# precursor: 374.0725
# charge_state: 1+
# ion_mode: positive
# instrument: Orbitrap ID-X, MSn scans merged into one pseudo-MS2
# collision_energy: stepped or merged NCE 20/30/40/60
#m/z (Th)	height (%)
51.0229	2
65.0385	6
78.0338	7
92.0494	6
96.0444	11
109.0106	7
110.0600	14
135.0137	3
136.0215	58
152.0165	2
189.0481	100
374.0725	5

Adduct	[M+H]+
Formula	C18H16ClN3O2S
Smiles	COc1cc(Cl)cc(C(=O)NCCc2nc(-c3ccccn3)cs2)c1
